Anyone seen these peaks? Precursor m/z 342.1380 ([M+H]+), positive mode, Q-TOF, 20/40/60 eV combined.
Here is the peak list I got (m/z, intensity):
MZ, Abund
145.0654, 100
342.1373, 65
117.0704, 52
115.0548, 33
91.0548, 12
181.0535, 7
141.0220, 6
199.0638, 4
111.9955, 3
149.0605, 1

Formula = C19H20ClN3O
Smiles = O=C(NC1CCN(c2ncccc2Cl)C1)c1cccc2c1CCC2
